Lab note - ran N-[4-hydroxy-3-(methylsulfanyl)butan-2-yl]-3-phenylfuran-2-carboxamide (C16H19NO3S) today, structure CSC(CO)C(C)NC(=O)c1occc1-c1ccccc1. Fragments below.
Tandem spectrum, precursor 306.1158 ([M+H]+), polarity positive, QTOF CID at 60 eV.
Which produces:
low (≤ 5 %)	77.0399 [C6H5+], 101.0422 [C5H9S+], 126.0462 [C10H6+], 127.0547 [C10H7+]
mid (5–30 %)	75.0271 [C3H7S+], 89.0394, 143.0495 [C10H7O+], 171.0445 [C11H7O2+]
high (> 30 %)	115.0549 [C9H7+]
CCS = 168.8
